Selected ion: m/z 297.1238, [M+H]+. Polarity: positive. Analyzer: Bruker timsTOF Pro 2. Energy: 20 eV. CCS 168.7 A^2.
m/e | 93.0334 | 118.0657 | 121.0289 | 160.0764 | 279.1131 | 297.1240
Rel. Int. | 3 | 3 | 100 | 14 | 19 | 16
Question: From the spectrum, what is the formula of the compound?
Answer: C17H16N2O3
Question: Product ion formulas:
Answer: 279.1131 C17H15N2O2+, 160.0764 C10H10NO+, 121.0289 C7H5O2+, 118.0657 C8H8N+, 93.0334 C6H5O+
Question: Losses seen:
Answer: H2O (water) to 279.1131
Question: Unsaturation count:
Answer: 11
Question: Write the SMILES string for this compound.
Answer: O=C1CC(CNC(=O)c2cccc(O)c2)c2ccccc2N1
